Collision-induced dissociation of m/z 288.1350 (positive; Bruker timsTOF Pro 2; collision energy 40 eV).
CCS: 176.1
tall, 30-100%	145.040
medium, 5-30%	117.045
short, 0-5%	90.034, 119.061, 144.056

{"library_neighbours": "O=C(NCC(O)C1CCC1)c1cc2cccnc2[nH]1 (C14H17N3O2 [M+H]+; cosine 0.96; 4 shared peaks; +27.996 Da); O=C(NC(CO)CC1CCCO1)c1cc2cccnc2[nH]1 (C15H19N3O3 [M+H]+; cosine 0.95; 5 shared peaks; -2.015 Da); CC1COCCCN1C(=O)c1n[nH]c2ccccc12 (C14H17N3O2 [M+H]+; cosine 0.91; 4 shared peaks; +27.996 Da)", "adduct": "[M+H]+", "neutral_mass": "287.1270", "formula": "C15H17N3O3", "fragments": "145.040 C8H5N2O+, 117.045 C7H5N2+", "smiles": "O=C(NC1CCC(C(=O)O)CC1)c1cc2cccnc2[nH]1"}
